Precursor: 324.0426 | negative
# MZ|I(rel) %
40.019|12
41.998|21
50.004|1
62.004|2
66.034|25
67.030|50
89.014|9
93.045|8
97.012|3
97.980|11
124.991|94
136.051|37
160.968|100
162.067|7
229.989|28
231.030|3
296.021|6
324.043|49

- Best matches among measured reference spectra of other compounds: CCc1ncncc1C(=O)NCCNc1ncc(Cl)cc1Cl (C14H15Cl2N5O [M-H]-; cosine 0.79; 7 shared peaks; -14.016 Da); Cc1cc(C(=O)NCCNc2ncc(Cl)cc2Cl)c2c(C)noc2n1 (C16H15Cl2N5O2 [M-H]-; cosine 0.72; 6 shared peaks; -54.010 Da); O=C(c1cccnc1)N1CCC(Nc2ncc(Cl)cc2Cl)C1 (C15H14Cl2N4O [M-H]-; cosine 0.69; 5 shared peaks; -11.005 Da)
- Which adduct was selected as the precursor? [M-H]-
- Anyone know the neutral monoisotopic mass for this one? 325.0497
- Empirical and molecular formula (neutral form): C13H13Cl2N5O
- Main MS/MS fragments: 160.968 C5H3Cl2N2-; 124.991 C5H2ClN2-; 67.030 C3H3N2-
- Diagnostic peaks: 41.998 = cyanate
- IHD? 9
- Can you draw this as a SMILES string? O=C(c1ccn[nH]1)N1CCN(c2ncc(Cl)cc2Cl)CC1
- Instrument: Orbitrap ID-X, MSn scans merged into one pseudo-MS2
- CE: merged NCE 20/30/40/60
